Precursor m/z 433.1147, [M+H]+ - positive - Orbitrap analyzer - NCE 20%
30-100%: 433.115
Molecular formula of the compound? C17H19F3N4O4S
Parent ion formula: C17H20F3N4O4S+
